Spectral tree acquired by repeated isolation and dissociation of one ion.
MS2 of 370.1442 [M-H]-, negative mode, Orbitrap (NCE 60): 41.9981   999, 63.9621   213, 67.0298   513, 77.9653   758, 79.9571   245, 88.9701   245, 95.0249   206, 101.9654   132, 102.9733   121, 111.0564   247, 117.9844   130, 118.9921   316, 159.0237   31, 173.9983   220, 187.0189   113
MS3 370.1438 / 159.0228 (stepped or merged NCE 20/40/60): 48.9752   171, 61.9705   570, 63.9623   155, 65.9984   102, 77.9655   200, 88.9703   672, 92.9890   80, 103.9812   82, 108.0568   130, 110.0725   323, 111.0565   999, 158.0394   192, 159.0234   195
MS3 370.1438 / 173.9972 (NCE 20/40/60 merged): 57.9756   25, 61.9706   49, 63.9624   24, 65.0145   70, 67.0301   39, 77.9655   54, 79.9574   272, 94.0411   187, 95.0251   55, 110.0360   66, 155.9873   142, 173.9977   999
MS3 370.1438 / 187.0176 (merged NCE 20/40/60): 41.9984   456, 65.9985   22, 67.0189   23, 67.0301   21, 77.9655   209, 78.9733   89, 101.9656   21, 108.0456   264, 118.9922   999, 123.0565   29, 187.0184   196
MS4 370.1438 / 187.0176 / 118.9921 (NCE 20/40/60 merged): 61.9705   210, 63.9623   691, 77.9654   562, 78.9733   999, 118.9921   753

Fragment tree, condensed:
C16H24N3O5S-, minus C11H17NO3 gives C5H7N2O2S-
C16H24N3O5S-, minus C12H20O2 gives C4H4N3O3S-
C16H24N3O5S-, minus C10H17NO2 gives C6H7N2O3S-, minus C4H4O gives C2H3N2O2S-
- So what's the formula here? C16H25N3O5S
- 2D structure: CC(C)C1CC(CC(=O)NS(=O)(=O)c2cnn3c2OCCC3)CCO1
